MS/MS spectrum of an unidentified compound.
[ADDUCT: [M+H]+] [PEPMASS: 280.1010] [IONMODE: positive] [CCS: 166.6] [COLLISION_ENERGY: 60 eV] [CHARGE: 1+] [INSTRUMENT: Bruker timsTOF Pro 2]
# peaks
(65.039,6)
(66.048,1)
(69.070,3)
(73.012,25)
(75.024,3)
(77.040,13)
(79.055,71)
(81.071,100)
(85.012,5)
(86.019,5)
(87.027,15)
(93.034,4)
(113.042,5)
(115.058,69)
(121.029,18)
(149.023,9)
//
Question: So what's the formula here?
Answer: C14H17NO3S
Question: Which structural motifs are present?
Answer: carboxylic acid, amide, thioether, benzene ring
Question: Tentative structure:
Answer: CC1(CNC(=O)c2cccc(C(=O)O)c2)CCCS1
